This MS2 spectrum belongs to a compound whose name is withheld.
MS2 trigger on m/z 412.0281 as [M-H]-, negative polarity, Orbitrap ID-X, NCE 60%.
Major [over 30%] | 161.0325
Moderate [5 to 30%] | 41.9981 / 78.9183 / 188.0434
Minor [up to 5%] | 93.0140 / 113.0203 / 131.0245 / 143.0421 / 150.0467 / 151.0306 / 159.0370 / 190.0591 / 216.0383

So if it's [M-H]-, the molecule itself is 412.0281 + 1.0073 = 413.0354 Da.
Elemental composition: C17H15BrF3N3O, +0.8 ppm, RDBE 10.
Top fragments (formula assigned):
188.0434 C7H5F3N3-, loss of C10H9BrO
161.0325 C6H4F3N2-, loss of C11H10BrNO
78.9183 Br-, loss of C17H14F3N3O; bromide
41.9981 CNO-, loss of C16H14BrF3N2; cyanate
Structure: O=C(N1CCc2[nH]nc(C(F)(F)F)c2C1)C1(c2ccc(Br)cc2)CC1 (C17H15BrF3N3O).
